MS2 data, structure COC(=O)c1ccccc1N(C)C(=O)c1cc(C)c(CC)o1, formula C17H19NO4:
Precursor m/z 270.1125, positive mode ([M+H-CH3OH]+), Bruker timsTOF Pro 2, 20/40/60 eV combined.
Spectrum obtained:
79.0545 [14]
81.0700 [9]
118.0602 [2]
120.0462 [2]
127.0542 [2]
137.0598 [99]
199.0627 [3]
214.0871 [43]
270.1132 [100]
Ion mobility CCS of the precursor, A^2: 159.4
